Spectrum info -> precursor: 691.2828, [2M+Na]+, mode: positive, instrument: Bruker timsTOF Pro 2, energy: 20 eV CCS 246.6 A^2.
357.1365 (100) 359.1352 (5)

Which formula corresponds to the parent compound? C16H22N4O2S
